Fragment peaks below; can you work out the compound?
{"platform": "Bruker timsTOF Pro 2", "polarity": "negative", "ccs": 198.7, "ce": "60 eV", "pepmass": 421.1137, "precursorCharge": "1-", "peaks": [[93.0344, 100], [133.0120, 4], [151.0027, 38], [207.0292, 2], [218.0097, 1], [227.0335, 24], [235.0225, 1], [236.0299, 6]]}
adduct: [M-H]-
precursor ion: C22H18FN4O2S-
fragments: 227.0335 C14H8FS-; 151.0027 C8H4FS-; 93.0344 C6H5O-
formula: C22H19FN4O2S
smiles: O=C(NCc1nnc2n1CCC2)c1sc2cccc(F)c2c1COc1ccccc1
